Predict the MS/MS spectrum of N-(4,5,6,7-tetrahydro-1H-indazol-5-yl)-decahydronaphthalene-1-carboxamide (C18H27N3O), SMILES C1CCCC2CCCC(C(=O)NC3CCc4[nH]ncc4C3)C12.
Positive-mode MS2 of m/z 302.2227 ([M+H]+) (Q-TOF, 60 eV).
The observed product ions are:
67.055 8 C5H7+
77.039 35
79.055 8 C6H7+
80.050 15 C5H6N+
81.070 22 C6H9+
92.050 3 C6H6N+
93.058 8 C6H7N+
94.066 68 C6H8N+
95.086 18 C7H11+
104.050 12 C7H6N+
105.045 5 C6H5N2+
106.053 10 C6H6N2+
119.061 6 C7H7N2+
121.076 100 C7H9N2+
Collision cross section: 177.8
